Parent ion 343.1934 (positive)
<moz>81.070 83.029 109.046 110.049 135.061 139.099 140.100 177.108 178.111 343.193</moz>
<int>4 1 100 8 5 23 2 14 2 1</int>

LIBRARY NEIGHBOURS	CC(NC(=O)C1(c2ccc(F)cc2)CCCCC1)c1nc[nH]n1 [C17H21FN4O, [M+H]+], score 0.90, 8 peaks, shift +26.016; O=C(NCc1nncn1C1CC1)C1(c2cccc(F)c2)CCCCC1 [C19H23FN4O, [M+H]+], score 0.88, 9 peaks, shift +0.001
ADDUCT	[M+H]+
NEUTRAL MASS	342.1856
CANDIDATE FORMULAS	C19H23FN4O (+1.6 ppm), C9H21F3N10O (+2.7 ppm), C15H29ClF2N2O2 (-7.1 ppm); 43 CHNOPSFCl formulas within 10 ppm
FORMULA	C19H23FN4O
FRAGMENTS	177.108 C12H14F+; 135.061 C9H8F+; 109.046 C7H6F+
GROUPS	amide, benzene ring, aryl fluoride
SMILES	O=C(Nc1nnc(C)n1C1CC1)C1(c2ccc(F)cc2)CCCCC1
NAME	N-(4-cyclopropyl-5-methyl-4H-1,2,4-triazol-3-yl)-1-(4-fluorophenyl)cyclohexane-1-carboxamide
INSTRUMENT	Bruker timsTOF Pro 2
COLLISION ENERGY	40 eV
CCS	179.7
